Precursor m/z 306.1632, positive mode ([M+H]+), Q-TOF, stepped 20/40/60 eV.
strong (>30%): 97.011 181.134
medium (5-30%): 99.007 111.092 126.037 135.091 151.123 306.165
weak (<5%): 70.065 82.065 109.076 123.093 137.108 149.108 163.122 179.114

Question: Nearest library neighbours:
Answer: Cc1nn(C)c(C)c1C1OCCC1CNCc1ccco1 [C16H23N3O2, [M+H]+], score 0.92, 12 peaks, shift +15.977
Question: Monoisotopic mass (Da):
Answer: 305.1562
Question: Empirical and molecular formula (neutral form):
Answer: C16H23N3OS
Question: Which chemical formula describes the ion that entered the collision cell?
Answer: C16H24N3OS+
Question: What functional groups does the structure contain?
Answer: secondary amine; thiophene; pyrazole
Question: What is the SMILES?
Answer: Cc1nn(C)c(C)c1C1OCCC1CNCc1ccsc1
